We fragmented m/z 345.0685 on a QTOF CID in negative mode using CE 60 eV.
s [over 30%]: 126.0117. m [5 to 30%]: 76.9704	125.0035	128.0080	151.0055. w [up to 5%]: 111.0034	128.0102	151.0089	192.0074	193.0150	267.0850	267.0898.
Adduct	[M-H]-
Formula	C14H19ClN2O4S
Fragments	151.0055 C7H4ClN2-, 126.0117 C6H5ClN-, 76.9704 CHO2S-
Smiles	CC(NC(=O)c1cc(Cl)ccc1NS(C)(=O)=O)C1CCCO1
Name	5-chloro-2-methanesulfonamido-N-[1-(oxolan-2-yl)ethyl]benzamide
